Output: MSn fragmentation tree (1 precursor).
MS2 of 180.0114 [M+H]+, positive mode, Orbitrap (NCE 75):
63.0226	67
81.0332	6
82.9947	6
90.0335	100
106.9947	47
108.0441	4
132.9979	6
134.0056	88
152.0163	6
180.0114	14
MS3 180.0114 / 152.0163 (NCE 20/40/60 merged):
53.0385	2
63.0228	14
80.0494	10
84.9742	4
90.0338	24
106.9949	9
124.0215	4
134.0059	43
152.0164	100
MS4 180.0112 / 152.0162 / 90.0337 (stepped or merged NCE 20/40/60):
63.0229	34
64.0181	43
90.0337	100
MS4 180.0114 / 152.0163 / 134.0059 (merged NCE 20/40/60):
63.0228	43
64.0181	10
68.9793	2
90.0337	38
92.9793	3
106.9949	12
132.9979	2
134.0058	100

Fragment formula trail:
C8H6NO2S+, minus CO gives C7H6NOS+, minus CH2OS gives C6H4N+
C8H6NO2S+, minus CO gives C7H6NOS+, minus H2O gives C7H4NS+
FORMULA	C8H5NO2S
SMILES	O=C(O)c1csc2cccnc12
NAME	thieno[3,2-b]pyridine-3-carboxylic acid
